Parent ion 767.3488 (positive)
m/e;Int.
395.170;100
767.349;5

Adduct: [2M+Na]+
Formula: C19H24N4O4
Instrument: Bruker timsTOF Pro 2
Collision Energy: 20 eV
Ccs: 286.1
